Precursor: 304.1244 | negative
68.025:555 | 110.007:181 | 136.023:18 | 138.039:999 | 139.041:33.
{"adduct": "[M-H]-", "formula": "C14H19N5OS", "fragments": "138.039 C7H8NS-, 110.007 C5H4NS-, 68.025 C2H2N3-", "smiles": "CC(NC(=O)CCn1cncn1)c1nc2c(s1)CCCC2", "instrument": "Bruker timsTOF Pro 2", "collision_energy": "40 eV", "ccs": "178.6"}
